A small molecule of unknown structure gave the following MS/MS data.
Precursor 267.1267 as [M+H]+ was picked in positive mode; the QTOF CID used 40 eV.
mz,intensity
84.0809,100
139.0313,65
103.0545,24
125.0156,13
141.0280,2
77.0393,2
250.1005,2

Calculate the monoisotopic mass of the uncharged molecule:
266.1186
Precursor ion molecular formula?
C14H20ClN2O+
Identify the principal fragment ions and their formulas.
139.0313 C8H8Cl+, 125.0156 C7H6Cl+, 103.0545 C8H7+, 84.0809 C5H10N+
Annotation, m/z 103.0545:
C8H7+
Product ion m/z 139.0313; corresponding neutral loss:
C6H12N2O
Are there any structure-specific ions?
125.0156 = chlorobenzyl, 84.0809 = tetrahydropyridinium (piperidine type), 77.0393 = phenyl
Q: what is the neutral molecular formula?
C14H19ClN2O
Number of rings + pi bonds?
6
Which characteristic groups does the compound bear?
amide; primary amine; benzene ring; piperidine; aryl chloride
Elucidated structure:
NC1CCCN(C(=O)CCc2ccccc2Cl)C1
